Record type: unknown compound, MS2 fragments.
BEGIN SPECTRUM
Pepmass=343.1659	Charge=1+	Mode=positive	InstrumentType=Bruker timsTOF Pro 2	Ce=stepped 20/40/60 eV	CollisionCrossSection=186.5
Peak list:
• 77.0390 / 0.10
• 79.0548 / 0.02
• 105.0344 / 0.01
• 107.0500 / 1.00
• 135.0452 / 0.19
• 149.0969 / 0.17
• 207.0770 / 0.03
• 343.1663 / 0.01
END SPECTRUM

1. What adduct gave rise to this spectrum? [M+H]+
2. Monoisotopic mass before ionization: 342.1580
3. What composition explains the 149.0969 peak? C10H13O+
4. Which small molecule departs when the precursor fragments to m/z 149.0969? C9H10N2O3
5. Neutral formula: C19H22N2O4
6. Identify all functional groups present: urea; benzene ring
7. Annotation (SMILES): CC(C)Oc1ccc(CNC(=O)NCc2ccc3c(c2)OCO3)cc1
